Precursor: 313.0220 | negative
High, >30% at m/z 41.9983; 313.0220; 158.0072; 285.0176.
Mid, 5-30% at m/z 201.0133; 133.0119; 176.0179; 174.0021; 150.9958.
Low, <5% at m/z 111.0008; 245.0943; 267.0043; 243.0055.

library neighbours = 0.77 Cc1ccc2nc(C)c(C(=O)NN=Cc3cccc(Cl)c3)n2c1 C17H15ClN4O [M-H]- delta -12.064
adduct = [M-H]-
formula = C16H11ClN2OS
fragments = 201.0133 C10H5N2OS-; 176.0179 C9H6NOS-; 158.0072 C9H4NS-; 133.0119 C8H5S-; 41.9983 CNO-
rdbe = 12
smiles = O=C(NN=Cc1cccc(Cl)c1)c1csc2ccccc12
instrument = Orbitrap ID-X
collision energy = NCE 30%
